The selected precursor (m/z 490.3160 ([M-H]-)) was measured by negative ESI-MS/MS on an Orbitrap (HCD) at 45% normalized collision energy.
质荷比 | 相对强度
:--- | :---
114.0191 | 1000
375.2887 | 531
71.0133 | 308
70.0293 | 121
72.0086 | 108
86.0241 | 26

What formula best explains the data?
C28H45NO6
Structural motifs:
carboxylic acid; ester; primary amine; steroid-type tetracycle
Name:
alpha-2,3-sialyltransferase-IN-1
Enter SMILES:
CC(CCC(=O)O)C1CCC2C3CCC4CC(OC(=O)C(N)CC(=O)O)CCC4(C)C3CCC12C
